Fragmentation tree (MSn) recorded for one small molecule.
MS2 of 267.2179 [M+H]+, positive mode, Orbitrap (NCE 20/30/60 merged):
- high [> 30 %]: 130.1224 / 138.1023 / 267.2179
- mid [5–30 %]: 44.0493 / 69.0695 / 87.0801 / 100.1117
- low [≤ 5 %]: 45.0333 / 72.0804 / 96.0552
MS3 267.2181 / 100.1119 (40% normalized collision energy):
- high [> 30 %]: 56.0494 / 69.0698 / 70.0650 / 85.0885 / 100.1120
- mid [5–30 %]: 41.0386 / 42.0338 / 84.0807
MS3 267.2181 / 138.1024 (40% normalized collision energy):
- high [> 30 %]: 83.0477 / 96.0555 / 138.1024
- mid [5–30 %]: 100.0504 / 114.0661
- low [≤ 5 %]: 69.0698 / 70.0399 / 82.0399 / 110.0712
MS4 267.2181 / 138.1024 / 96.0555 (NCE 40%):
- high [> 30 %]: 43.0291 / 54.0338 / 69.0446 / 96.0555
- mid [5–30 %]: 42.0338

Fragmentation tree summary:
C14H27N4O+, minus C8H13N3O gives C6H14N+
C14H27N4O+, minus C7H15NO gives C7H12N3+, minus C3H6 gives C4H6N3+
formula	C14H26N4O
smiles	CC(C)(O)C(C)N(C)Cc1nnc2n1CCCCC2
